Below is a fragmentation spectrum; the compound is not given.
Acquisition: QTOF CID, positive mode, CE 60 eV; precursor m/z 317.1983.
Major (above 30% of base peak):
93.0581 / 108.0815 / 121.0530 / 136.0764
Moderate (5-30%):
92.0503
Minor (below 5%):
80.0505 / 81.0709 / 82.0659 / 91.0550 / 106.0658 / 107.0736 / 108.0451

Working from [M+H]+: M = 317.1983 - 1.0073 = 316.1910 Da.
There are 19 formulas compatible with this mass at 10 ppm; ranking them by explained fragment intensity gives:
C10H24N10S +1.3 ppm, 100%
C17H24N4O2 +3.5 ppm, 100%
C12H25ClN8 +6.2 ppm, 100%
Coverage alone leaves C17H24N4O2 and C10H24N10S tied. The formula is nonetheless C17H24N4O2 (+3.5 ppm, RDBE 8).
Explaining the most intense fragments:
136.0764 C8H10NO+, loss of C9H15N3O
108.0815 C7H10N+, loss of C10H15N3O2
108.0451 C6H6NO+, loss of C11H19N3O
107.0736 C7H9N+, loss of C10H16N3O2
93.0581 C6H7N+, loss of C11H18N3O2
92.0503 C6H6N+, loss of C11H19N3O2
Pretty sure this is CCc1c(C(=O)NC2CCC(Cc3nnc(C)o3)C2)ccn1C - formula checks out as C17H24N4O2.
